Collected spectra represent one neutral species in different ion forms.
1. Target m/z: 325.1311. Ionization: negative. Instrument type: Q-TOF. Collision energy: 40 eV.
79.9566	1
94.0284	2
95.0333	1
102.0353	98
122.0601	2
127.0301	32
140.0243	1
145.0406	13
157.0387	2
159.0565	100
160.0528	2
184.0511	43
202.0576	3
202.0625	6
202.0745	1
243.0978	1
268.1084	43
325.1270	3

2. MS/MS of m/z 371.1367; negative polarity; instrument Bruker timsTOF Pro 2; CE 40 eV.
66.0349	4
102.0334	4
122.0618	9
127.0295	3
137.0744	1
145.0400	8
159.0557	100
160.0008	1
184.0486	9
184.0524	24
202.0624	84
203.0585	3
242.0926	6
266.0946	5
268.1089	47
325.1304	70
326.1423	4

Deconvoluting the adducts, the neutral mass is 326.1384 from 325.1311 as [M-H]-; 326.1385 from 371.1367 as [M+HCOO]-.
1. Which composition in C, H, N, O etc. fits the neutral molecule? C17H18N4O3
2. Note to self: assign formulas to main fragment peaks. from the [M+HCOO]- precursor, 325.1304 C17H17N4O3-, 268.1089 C15H14N3O2-, 202.0624 C10H8N3O2-, 184.0524 C10H6N3O-, 159.0557 C9H7N2O-
3. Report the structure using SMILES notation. Cc1nnc(-c2cccc(C(=O)NC3CC(=O)N(C4CC4)C3)c2)o1
4. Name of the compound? N-(1-cyclopropyl-5-oxopyrrolidin-3-yl)-3-(5-methyl-1,3,4-oxadiazol-2-yl)benzamide
